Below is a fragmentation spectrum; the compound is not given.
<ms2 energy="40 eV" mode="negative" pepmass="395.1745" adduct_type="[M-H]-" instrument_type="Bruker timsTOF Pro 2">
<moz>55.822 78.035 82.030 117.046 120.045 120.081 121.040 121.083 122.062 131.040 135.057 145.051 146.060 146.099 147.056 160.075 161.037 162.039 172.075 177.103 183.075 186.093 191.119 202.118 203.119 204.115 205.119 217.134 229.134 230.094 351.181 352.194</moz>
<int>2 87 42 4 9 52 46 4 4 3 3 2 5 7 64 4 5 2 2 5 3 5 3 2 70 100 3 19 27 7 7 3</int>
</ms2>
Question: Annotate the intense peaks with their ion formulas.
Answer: 229.134 C14H17N2O-; 204.115 C11H14N3O-; 203.119 C12H15N2O-; 147.056 C8H7N2O-; 121.040 C6H5N2O-; 120.081 C8H10N-; 82.030 C4H4NO-; 78.035 C5H4N-
Question: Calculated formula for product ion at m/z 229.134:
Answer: C14H17N2O-
Question: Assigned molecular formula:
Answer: C21H24N4O4
Question: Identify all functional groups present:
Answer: carboxylic acid; amide; tertiary amine; benzene ring; pyridine; piperazine
Question: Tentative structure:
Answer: CCc1ccccc1NC(=O)CN1CCN(C(=O)c2ccc(C(=O)O)nc2)CC1
Question: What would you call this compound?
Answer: 5-(4-{[(2-ethylphenyl)carbamoyl]methyl}piperazine-1-carbonyl)pyridine-2-carboxylic acid
